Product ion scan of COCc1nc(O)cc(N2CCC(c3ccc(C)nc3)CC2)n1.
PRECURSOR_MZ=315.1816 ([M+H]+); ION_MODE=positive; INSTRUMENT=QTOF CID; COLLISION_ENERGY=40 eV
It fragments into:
m/e	120.0818	123.0567	132.0819	134.0973	139.0511	146.0969	158.0975	164.0831	175.1238	177.1395	182.0932	194.0934	201.1396	227.1193	242.1295	255.1613	256.1491	283.1563	315.1828
rel_int	98.7	15.1	32.6	97.5	18.1	31.5	18.1	27.9	100.0	22.3	25.5	97.8	14.8	53.4	14.3	21.2	22.1	27.5	80.5
ann	C8H10N+	C6H7N2O+	C9H10N+	C9H12N+	C6H7N2O2+	C10H12N+	C11H12N+	C8H10N3O+	C11H15N2+	C11H17N2+	C8H12N3O2+	C9H12N3O2+	-	-	-	C15H19N4+	-	C16H19N4O+	C17H23N4O2+
